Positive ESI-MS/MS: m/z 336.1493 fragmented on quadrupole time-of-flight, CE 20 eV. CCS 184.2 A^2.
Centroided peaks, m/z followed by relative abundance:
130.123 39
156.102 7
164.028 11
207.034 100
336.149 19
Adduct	[M+H]+
Neutral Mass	335.1416
Candidate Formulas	C15H21N5O2S (+1.3 ppm), C13H23FN3O4P (+3.0 ppm), C19H23ClFNO (-9.5 ppm); 46 CHNOPSFCl formulas within 10 ppm
Formula	C15H21N5O2S
Smiles	CCCC1CN(C(=O)NCc2nc(-c3cccs3)n[nH]2)CCO1
